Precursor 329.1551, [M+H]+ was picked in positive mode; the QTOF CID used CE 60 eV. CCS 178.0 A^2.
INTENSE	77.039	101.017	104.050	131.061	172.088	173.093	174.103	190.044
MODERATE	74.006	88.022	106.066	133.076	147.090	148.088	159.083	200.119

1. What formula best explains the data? C16H20N6S
2. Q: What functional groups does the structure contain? aniline nitrogen, nitrile, pyridine, piperazine
3. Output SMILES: CCc1nsc(N2CCN(c3nc(C)cc(C)c3C#N)CC2)n1
